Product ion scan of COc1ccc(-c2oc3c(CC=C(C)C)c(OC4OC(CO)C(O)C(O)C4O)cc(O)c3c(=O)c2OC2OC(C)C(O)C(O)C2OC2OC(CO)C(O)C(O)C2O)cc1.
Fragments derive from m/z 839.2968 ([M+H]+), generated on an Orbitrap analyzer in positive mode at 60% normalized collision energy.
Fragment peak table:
{"mass": [57.0332,69.0331,71.0487,83.0488,85.0280,97.0280,135.0437,187.0752,243.0653,313.0709,369.1338],
 "RelativeIntensity": [6,3,32,5,35,3,5,2,4,100,4]}
